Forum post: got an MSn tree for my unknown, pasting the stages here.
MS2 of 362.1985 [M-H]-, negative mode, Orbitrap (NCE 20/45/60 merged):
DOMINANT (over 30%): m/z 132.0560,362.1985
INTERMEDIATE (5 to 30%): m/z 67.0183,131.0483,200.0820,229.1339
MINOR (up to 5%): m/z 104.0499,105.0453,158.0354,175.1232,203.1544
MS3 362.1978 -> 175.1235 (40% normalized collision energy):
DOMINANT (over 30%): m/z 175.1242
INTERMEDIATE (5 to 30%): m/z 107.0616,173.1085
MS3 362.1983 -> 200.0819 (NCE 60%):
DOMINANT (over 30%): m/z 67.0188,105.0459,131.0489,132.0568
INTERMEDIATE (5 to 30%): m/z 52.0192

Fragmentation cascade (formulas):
C21H24N5O- -(C10H9N3O)-> C11H15N2-
C21H24N5O- -(C10H14N2)-> C11H10N3O-
FORMULA	C21H25N5O
SMILES	C1(C(=O)Nc2ccc3[nH]ncc3c2)CCn2c(cnc2C2CCCCC2)C1
